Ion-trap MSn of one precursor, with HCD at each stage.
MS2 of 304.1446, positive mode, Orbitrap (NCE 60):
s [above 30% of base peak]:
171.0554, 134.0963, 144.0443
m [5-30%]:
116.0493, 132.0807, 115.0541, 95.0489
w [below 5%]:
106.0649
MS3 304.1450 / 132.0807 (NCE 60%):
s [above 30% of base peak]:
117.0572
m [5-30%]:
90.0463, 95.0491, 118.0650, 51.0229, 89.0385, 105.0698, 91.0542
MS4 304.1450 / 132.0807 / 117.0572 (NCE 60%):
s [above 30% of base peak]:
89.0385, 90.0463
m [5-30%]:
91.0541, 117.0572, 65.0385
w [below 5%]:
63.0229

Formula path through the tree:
C19H18N3O+, minus C10H8N2O gives C9H10N+, minus CH3 gives C8H7N+
Adduct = [M+H]+
Formula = C19H17N3O
Smiles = c1(-c2[nH]ncc2C(=O)N2CC(C)c3ccccc32)ccccc1
